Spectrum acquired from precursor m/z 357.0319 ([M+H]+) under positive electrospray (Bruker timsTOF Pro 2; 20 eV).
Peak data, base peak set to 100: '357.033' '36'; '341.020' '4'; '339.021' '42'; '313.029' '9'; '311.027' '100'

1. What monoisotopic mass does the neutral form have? 356.0243
2. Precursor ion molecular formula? C15H9F4N2O2S+
3. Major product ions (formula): 339.021 C15H7F4N2OS+, 311.027 C14H7F4N2S+
4. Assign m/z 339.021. C15H7F4N2OS+
5. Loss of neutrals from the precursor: H2O (water) to 339.021; CH2O2 (formic acid (or H2O + CO)) to 311.027
6. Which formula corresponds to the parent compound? C15H8F4N2O2S
7. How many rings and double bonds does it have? 11
8. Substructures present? carboxylic acid; nitrile; thioether; benzene ring; pyridine; trifluoromethyl; aryl fluoride
9. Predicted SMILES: n1c(-c2ccc(F)cc2)cc(C(F)(F)F)c(C#N)c1SCC(=O)O
